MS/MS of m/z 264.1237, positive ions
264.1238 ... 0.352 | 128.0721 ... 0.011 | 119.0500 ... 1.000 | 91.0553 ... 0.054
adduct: [M+H]+
candidate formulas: C14H17NO4 (+2.5 ppm), C8H18N5O3P (+6.5 ppm), C9H17F4NO3 (+7.5 ppm), C7H14FN7O3 (+8.4 ppm), C14H18ClN3 (-9.5 ppm); 15 CHNOPSFCl formulas within 10 ppm
formula: C14H17NO4
precursor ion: C14H18NO4+
fragments: 119.0500 C8H7O+, 91.0553 C7H7+
name: 4-hydroxy-1-(2-methylbenzoyl)piperidine-4-carboxylic acid
smiles: Cc1ccccc1C(=O)N1CCC(O)(C(=O)O)CC1
instrument: Bruker timsTOF Pro 2
collision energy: 20 eV
ccs: 158.7
